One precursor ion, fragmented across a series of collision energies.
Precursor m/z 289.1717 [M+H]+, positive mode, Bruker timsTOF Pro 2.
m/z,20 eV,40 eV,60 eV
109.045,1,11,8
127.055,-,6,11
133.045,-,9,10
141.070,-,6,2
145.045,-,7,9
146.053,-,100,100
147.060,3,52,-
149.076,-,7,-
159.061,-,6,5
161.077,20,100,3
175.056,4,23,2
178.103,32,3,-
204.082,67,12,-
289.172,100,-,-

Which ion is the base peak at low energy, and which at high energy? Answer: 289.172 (C17H22FN2O+) and 146.053 (C10H7F+), respectively.
formula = C17H21FN2O
smiles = O=C(NCCC1CC1)N1CC=C(c2ccccc2F)CC1
